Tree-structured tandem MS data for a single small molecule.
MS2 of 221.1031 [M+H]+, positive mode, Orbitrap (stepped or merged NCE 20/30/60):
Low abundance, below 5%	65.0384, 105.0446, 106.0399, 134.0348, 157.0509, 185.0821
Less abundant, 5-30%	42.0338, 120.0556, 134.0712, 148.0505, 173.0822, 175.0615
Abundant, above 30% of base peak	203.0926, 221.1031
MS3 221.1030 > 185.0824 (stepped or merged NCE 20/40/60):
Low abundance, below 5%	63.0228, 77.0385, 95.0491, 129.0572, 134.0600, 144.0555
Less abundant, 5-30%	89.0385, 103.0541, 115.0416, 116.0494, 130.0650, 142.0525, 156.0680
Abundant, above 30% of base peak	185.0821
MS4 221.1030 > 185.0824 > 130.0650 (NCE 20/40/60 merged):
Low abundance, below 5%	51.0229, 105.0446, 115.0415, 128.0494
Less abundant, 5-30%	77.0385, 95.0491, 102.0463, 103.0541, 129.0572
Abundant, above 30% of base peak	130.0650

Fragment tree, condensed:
C10H13N4O2+ -(H4O2)-> C10H9N4+ -(CHN3)-> C9H8N+
formula	C10H12N4O2
smiles	c1nn(CC)cc1-c1nn(C)cc1C(=O)O
